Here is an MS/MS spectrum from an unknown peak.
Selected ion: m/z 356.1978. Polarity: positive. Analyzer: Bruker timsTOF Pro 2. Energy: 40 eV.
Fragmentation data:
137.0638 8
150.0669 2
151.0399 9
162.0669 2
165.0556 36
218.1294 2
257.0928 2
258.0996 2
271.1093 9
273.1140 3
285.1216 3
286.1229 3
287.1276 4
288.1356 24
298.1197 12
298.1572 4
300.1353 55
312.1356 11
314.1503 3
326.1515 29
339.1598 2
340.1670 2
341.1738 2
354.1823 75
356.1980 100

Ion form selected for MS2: [M+H]+. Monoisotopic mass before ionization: 355.1896. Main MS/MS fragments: 326.1515 C18H20N3O3+; 300.1353 C16H18N3O3+; 165.0556 C9H9O3+. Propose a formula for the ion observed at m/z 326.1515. C18H20N3O3+. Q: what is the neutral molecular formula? C20H25N3O3. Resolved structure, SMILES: COc1cc(OC)cc(C(=O)Nc2cnc(N3CCCCC3)c(C)c2)c1. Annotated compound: 3,5-dimethoxy-N-[5-methyl-6-(piperidin-1-yl)pyridin-3-yl]benzamide.
